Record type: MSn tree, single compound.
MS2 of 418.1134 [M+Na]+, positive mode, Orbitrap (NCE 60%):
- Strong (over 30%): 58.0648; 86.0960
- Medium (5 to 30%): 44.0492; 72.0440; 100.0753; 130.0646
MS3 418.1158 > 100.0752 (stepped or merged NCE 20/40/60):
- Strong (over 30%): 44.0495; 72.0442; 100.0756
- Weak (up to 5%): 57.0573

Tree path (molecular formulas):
C18H22ClN3NaO5+ -(C13H12ClN2NaO4)-> C5H10NO+
Proposed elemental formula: C18H22ClN3O5
Please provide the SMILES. COC(=O)CCC(NC(=O)NCCc1c[nH]c2ccc(Cl)cc12)C(=O)OC
